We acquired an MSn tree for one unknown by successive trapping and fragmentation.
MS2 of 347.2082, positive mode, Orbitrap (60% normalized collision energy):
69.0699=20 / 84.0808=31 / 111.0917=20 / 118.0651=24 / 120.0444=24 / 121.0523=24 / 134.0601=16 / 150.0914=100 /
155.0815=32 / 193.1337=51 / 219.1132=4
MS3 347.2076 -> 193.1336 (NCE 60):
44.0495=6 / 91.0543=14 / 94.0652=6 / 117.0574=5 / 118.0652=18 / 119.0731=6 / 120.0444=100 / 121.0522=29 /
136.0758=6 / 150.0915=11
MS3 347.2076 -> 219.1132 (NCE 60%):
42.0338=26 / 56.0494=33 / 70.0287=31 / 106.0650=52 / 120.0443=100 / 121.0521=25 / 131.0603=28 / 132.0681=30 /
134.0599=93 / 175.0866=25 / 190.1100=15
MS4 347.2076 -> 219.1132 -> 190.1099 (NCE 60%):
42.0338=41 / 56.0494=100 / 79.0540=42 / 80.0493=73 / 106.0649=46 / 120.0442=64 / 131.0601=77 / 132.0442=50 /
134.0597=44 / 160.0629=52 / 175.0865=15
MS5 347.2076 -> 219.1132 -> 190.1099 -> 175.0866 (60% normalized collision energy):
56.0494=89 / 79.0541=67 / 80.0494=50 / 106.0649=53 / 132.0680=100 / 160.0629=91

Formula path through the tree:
C18H27N4O3+ -(C7H10N2O2)-> C11H17N2O+
C18H27N4O3+ -(C6H12N2O)-> C12H15N2O2+ -(CHO)-> C11H14N2O+ -(CH3)-> C10H11N2O+
In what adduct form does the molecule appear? [M+H]+. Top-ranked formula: C18H26N4O3. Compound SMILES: COc1ccccc1N1CCN(C(=O)NC2CCCCNC2=O)CC1.
